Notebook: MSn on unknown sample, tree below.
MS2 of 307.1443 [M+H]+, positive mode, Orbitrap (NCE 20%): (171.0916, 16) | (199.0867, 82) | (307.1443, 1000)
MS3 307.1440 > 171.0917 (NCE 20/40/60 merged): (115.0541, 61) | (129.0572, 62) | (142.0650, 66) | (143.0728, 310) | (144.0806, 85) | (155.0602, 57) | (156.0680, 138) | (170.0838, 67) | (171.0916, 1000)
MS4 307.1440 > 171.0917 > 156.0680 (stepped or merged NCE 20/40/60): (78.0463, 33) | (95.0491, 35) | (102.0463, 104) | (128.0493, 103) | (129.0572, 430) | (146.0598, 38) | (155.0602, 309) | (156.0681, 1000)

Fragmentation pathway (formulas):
C19H19N2O2+ -(C8H8O2)-> C11H11N2+ -(CH3)-> C10H8N2+
{"formula": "C19H18N2O2", "smiles": "c1ccc2nc(C)ccc2c1NC(=O)COc1cccc(C)c1"}
